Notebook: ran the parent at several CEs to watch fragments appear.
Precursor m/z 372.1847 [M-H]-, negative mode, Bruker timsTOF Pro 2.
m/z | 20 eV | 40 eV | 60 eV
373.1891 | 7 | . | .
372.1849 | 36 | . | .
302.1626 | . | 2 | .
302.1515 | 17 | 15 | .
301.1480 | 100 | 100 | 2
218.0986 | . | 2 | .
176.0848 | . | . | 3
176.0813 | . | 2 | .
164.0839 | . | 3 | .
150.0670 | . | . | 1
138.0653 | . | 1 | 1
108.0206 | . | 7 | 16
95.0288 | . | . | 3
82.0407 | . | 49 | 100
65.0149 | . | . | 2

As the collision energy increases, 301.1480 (C16H18FN4O-) gives way to 82.0407 (C3H4N3-) as the dominant ion.
1. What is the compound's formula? C19H24FN5O2
2. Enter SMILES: NC(=O)CCn1ccc(NC(=O)C2CCCN(Cc3cccc(F)c3)C2)n1
